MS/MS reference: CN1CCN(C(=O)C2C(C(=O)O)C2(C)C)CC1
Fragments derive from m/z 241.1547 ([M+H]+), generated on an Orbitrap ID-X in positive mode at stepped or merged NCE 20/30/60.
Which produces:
Ion m/z: 41.038 42.034 43.018 44.049 58.065 67.054 69.070 70.028 70.065 71.049 95.049 98.084 99.092 101.107 113.060 127.087 141.055 166.086 223.144 241.155
Abund: 3 3 7 3 14 21 3 4 3 12 7 9 4 48 9 10 13 8 100 20
ion: [C3H5+] [C2H4N+] [C2H3O+] [C2H6N+] [C3H8N+] [C5H7+] [C5H9+] [C3H4NO+] [C4H8N+] [C4H7O+] [C6H7O+] [C5H10N2+] [C5H11N2+] [C5H13N2+] [C6H9O2+] [C6H11N2O+] [C7H9O3+] [C9H12NO2+] [C12H19N2O2+] [C12H21N2O3+]
